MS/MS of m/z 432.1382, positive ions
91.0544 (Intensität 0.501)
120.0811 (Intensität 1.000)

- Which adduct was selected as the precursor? [M+H]+
- Give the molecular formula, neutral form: C24H21N3O3S
- Which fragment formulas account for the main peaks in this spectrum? 120.0811 C8H10N+, 91.0544 C7H7+
- Identify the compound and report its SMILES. N#Cc1c(NC(=O)C2COc3ccccc3O2)sc2c1CCN(Cc1ccccc1)C2
- MS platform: Orbitrap ID-X
- Energy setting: NCE 30
